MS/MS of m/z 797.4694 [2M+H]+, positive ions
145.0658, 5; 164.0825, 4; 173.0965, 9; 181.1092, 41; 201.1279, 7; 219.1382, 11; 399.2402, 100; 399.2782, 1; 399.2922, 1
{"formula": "C22H30N4O3", "rdbe": "10", "groups": "lactam, secondary amine, benzene ring, pyrazole", "smiles": "c1nn(C)cc1N1CCC(NCC2(c3ccc(OCC)cc3)CCOCC2)C1=O", "instrument": "Bruker timsTOF Pro 2", "collision_energy": "20/40/60 eV combined", "ccs": "279.0"}
